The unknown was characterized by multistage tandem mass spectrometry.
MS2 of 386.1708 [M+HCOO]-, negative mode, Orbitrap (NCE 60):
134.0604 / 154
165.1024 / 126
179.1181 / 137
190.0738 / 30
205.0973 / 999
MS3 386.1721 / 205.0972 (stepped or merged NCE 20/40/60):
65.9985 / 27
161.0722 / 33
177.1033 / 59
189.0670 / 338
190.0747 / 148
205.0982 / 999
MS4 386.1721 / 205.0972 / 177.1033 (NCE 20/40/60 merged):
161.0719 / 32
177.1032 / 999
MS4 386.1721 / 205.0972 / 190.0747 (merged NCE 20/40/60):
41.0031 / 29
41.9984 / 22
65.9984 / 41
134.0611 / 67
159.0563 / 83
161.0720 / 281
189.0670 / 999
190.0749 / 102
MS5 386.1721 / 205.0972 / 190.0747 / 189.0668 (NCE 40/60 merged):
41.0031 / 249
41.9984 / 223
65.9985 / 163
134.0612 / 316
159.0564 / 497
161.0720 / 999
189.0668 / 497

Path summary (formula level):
C20H24N3O5-, minus C9H11NO3 gives C11H13N2O2-, minus CO gives C10H13N2O-
C20H24N3O5-, minus C9H11NO3 gives C11H13N2O2-, minus CH3 gives C10H10N2O2-, minus H gives C10H9N2O2-
{"formula": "C19H23N3O3", "smiles": "c1c(NC(=O)Cn2c(C)nc(C(C)(C)C)cc2=O)cccc1C(C)=O"}
